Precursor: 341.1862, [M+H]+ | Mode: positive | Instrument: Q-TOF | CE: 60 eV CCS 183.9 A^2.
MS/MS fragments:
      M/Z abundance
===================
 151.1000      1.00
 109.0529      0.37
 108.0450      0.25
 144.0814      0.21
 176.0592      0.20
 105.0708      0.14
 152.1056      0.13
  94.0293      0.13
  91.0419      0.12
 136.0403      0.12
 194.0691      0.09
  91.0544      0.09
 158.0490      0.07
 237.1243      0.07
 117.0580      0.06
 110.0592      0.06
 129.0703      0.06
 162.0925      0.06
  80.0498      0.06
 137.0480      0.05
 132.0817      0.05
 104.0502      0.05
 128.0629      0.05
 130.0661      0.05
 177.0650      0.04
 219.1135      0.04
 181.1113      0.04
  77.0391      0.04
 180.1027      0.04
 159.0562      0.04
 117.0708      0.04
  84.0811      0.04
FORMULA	C20H24N2O3
SMILES	C1C(O)CN(C(=O)c2cc(O)nc(CC(C)C)c2)C1c1ccccc1
